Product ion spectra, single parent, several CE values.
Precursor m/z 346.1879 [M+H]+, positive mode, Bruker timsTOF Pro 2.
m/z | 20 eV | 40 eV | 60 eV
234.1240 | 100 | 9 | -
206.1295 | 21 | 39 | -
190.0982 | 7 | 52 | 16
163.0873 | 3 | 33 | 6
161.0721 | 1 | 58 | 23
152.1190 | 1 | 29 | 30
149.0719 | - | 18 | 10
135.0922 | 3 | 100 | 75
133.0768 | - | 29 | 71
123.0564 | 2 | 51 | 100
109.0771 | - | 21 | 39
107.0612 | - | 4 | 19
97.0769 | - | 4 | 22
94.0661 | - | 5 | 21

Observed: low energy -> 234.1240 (C12H16N3O2+) base peak; high energy -> 123.0564 (C6H7N2O+) base peak.
Predicted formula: C17H23N5O3
SMILES: CCN1C(=O)CC(C(=O)Nc2c(C)noc2C)C1c1cnn(C)c1C
